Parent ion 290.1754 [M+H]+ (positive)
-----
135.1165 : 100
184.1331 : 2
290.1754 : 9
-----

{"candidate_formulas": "C17H23NO3 (+1.1 ppm), C10H23N7OS (-1.2 ppm), C15H25F2NS (+1.9 ppm), C12H24ClN5O (+4.1 ppm), C11H24N5O2P (+4.7 ppm); 7 CHNOPSFCl formulas within 5 ppm", "formula": "C17H23NO3", "smiles": "COCc1ccc(C(=O)NC23CC4CC(CC(C4)C2)C3)o1", "instrument": "Orbitrap ID-X", "collision_energy": "NCE 30"}
